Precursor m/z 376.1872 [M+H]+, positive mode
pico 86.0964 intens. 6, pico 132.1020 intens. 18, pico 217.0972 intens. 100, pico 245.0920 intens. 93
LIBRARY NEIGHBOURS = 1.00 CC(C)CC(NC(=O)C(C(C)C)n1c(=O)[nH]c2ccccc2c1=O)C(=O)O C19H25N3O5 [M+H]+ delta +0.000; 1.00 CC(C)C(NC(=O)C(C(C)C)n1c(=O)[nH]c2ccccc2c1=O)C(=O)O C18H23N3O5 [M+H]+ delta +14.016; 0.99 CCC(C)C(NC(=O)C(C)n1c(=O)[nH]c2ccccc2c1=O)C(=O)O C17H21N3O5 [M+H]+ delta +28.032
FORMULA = C19H25N3O5
NAME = EiM07-17671
SMILES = CCC(C)C(NC(=O)C(C(C)C)n1c(=O)[nH]c2ccccc2c1=O)C(=O)O
INSTRUMENT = Orbitrap ID-X
COLLISION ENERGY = NCE 20
